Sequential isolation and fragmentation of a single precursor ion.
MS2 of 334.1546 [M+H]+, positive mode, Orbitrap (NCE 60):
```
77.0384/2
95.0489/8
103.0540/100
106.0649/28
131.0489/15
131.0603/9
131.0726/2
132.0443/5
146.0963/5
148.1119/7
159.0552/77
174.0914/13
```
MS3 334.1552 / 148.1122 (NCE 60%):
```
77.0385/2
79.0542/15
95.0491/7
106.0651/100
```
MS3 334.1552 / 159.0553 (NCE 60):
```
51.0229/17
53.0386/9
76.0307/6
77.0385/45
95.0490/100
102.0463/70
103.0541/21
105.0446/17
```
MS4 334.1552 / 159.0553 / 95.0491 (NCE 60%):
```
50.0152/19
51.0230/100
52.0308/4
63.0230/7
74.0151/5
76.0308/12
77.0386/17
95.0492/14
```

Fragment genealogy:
C20H20N3O2+, minus C10H6N2O2 gives C10H14N+
C20H20N3O2+, minus C11H13NO gives C9H7N2O+, minus C3N2 gives C6H7O+
Question: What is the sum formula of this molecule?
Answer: C20H19N3O2
Question: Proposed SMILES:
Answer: c12ccccc1CC(C)CN2C(=O)Cc1n[nH]c(=O)c2ccccc12
